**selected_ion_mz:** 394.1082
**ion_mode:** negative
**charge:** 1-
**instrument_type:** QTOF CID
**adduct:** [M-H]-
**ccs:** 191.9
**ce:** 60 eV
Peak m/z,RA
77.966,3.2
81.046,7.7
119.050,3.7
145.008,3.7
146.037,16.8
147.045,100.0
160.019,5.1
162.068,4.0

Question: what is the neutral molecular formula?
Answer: C17H21N3O6S
Question: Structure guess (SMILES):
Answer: COc1cc2c(cc1OC)C(CC(=O)O)N(S(=O)(=O)c1ccnn1C)CC2
Question: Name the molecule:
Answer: 2-{6,7-dimethoxy-2-[(1-methyl-1H-pyrazol-5-yl)sulfonyl]-1,2,3,4-tetrahydroisoquinolin-1-yl}acetic acid
